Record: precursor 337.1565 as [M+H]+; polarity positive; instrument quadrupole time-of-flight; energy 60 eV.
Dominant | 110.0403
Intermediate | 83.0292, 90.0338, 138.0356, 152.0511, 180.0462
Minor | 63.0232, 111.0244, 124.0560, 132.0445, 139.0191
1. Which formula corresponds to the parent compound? C17H21FN2O4
2. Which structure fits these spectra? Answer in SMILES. CCOC(=O)CCN(C(=O)c1ccc(F)c(NC(C)=O)c1)C1CC1
